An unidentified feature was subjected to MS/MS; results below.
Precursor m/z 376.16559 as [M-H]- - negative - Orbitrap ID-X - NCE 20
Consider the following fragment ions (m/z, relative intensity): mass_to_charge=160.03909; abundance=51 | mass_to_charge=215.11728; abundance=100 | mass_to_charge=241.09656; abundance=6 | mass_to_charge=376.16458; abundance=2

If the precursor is [M-H]-, then M = 376.16559 + 1.0073 = 377.1729 Da.
The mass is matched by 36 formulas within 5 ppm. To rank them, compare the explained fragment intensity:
C16H24N7O2P -0.1 ppm, 100%
C17H24ClN7O -0.6 ppm, 100%
C15H20FN9O2 +1.2 ppm, 100%
C22H23N3O3 -2.9 ppm, 100%
Coverage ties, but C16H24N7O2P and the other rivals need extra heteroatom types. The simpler C22H23N3O3 is right (-2.9 ppm; RDBE 13).
Fragments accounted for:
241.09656 C14H13N2O2-, loss of C8H9NO
215.11728 C13H15N2O-, loss of C9H7NO2
160.03909 C9H6NO2-, loss of C13H16N2O
Substructure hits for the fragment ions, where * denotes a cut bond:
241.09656 *C(=O)Cc1nn(CC(C)C)c(=O)c2ccccc12
215.11728 *Cc1nn(CC(C)C)c(=O)c2ccccc12
160.03909 *C(=O)NCC(=O)c1ccccc1
Taken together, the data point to EiM08-38448 (C22H23N3O3; CC(C)Cn1nc(CC(=O)NCC(=O)c2ccccc2)c2ccccc2c1=O).
